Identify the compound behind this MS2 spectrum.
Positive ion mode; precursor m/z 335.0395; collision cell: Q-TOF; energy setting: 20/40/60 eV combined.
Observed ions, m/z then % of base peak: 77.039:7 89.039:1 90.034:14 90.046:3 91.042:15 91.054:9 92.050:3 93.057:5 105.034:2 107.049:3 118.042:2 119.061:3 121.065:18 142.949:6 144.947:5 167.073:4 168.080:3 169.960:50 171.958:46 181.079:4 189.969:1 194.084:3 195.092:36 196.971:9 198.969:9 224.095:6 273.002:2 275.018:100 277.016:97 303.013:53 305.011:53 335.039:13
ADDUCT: [M+H]+
FORMULA: C15H15BrN2O2
NAME: N-(3-bromo-5-methylpyridin-2-yl)-2-methoxy-2-phenylacetamide
SMILES: COC(C(=O)Nc1ncc(C)cc1Br)c1ccccc1
